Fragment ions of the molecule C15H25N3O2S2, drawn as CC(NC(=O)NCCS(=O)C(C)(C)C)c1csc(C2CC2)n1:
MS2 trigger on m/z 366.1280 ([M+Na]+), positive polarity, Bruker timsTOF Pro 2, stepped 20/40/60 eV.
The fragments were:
189.099 [4] / 193.126 [7] / 260.082 [5] / 310.065 [100] / 311.077 [9] / 366.130 [17]
Ion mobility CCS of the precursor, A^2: 183.6
